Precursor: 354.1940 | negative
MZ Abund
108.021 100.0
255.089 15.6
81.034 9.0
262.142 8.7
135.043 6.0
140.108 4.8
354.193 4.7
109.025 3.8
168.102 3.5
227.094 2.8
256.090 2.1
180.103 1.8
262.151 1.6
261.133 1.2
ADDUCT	[M-H]-
FORMULA	C19H25N5O2
FRAGMENTS	262.142 C13H18N4O2-, 255.089 C13H11N4O2-, 135.043 C8H7O2-, 108.021 C4H2N3O-, 81.034 C5H5O-
SMILES	CCC(CC)N1CC(C(=O)Nc2cnn(Cc3ccccn3)c2)CC1=O
INSTRUMENT	Bruker timsTOF Pro 2
COLLISION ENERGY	40 eV
CCS	197.2
